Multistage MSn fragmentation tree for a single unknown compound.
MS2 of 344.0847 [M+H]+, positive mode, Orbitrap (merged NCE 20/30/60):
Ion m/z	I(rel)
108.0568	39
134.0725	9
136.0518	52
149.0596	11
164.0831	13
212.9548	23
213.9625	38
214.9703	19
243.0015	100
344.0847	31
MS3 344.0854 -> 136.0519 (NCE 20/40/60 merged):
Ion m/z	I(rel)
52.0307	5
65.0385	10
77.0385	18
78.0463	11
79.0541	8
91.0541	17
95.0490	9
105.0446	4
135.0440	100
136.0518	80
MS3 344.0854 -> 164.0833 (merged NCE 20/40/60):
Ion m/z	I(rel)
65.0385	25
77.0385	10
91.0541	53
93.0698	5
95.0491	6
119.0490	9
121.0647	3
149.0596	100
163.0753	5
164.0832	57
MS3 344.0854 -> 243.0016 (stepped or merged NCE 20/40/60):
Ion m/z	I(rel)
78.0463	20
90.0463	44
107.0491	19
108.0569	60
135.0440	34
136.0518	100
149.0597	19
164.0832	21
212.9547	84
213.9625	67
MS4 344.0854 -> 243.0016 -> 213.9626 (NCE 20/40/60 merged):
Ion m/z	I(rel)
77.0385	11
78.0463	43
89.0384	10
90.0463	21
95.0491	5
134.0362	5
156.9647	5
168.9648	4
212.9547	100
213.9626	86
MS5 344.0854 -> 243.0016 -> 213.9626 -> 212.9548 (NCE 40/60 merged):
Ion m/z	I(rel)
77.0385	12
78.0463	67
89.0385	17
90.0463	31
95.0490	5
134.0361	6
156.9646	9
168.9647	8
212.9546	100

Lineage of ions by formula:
C15H23BrNO3+ -(C5H11BrNO)-> C10H12O2+
C15H23BrNO3+ -(C5H11NO)-> C10H12BrO2+ -(C2H5)-> C8H7BrO2+ -(H)-> C8H6BrO2+
Question: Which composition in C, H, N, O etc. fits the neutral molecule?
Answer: C15H22BrNO3
Question: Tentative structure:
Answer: CCOc1c(CNCC2CCCO2)cc(Br)cc1OC
